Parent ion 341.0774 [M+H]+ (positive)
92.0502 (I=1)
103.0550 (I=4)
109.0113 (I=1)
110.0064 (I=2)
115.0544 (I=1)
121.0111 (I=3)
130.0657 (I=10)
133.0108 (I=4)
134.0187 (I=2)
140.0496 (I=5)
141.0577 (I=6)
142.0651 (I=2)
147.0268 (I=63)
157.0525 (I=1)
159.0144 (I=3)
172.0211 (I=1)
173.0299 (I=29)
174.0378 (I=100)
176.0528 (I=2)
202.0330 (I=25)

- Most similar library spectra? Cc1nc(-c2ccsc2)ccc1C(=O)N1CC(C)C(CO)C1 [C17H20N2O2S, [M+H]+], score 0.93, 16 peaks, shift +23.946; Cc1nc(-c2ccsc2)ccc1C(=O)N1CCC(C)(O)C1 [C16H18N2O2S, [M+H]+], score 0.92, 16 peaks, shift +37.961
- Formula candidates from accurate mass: C15H14F2N2O3S (+2.4 ppm), C20H17ClOS (+3.7 ppm), C10H20F3O5PS (-5.9 ppm); 116 CHNOPSFCl formulas within 10 ppm
- Suggest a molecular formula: C15H14F2N2O3S
- Identify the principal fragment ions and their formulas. 173.0299 C10H7NS+
- IHD? 9
- Functional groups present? carboxylic acid; amide; pyridine; thiophene
- Molecular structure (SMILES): Cc1nc(-c2cccs2)ccc1C(=O)NC(CC(F)F)C(=O)O
- Instrument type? Bruker timsTOF Pro 2
- CE: 60 eV
- Collision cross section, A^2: 177.8
